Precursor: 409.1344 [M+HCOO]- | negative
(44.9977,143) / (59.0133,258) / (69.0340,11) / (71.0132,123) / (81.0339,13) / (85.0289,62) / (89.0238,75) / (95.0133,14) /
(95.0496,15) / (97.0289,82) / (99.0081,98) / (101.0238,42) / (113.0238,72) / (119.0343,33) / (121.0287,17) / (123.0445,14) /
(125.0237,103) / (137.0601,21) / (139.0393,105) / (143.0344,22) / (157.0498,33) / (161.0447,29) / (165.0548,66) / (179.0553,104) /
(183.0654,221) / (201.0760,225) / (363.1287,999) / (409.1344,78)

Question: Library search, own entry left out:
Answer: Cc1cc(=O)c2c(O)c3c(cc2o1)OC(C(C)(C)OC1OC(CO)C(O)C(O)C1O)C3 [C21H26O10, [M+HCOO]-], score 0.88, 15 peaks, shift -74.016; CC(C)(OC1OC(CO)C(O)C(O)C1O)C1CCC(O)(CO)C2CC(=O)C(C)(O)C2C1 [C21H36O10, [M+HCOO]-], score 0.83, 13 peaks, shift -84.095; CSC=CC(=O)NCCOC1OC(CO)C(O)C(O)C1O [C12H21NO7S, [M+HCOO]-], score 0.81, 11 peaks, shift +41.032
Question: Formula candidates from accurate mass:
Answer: C15H24O10 (-2.1 ppm), C19H22ClFN2O2 (+2.2 ppm), C18H22FN2O3P (+2.7 ppm), C13H24ClF3N2O4 (-4.0 ppm), C15H20F4N4S (+4.7 ppm); 49 CHNOPSFCl formulas within 5 ppm
Question: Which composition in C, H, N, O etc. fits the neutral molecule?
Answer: C15H24O10
Question: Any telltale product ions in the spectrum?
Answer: 59.0133 = acetate or sugar cross-ring ion
Question: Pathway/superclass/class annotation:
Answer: Terpenoids; Monoterpenoids; Iridoids monoterpenoids
Question: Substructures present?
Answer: alcohol; glycoside
Question: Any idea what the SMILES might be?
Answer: CC1(O)CC(O)C2(O)C=COC(OC3OC(CO)C(O)C(O)C3O)C12
Question: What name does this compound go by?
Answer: Harpagide
Question: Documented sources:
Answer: Scrophularia ningpoensis, Harpagophytum procumbens, Ajuga reptans and 71 more
Question: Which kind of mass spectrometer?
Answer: Orbitrap ID-X
Question: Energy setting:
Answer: merged NCE 15/20/60
